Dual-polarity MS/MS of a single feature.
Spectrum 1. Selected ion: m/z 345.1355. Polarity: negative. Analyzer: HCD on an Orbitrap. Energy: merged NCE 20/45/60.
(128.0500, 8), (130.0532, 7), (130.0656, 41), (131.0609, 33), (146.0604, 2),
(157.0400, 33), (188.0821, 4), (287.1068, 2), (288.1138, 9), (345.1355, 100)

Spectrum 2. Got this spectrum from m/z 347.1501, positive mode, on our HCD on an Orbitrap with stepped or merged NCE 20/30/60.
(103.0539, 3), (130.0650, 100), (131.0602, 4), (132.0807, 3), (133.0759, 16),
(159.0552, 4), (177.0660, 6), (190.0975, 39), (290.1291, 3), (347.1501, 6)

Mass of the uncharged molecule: 346.1428 from 345.1355 as [M-H]-, 346.1428 from 347.1501 as [M+H]+.
FORMULA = C20H18N4O2
FRAGMENTS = from the [M+H]+ precursor, 190.0975 C10H12N3O+, 159.0552 C9H7N2O+, 133.0759 C8H9N2+, 131.0602 C8H7N2+, 130.0650 C9H8N+
SMILES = CNC(=O)c1cc2cc(NC(=O)Cc3c[nH]c4ccccc34)ccc2[nH]1
